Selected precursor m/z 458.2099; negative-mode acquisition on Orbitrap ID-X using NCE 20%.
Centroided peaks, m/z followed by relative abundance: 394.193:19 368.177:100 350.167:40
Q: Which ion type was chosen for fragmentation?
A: [M+HCOO]-
Q: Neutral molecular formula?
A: C21H28BN3O5
Q: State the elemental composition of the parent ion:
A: C22H29BN3O7-
Q: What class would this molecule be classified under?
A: Organic acids and derivatives > Carboxylic acids and derivatives > Amino acids, peptides, and analogues
Q: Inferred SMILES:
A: CC(C)CC(NC(=O)C(NC(=O)c1cccc(-c2ccccc2)n1)C(C)O)B(O)O
Q: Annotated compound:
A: Delanzomib
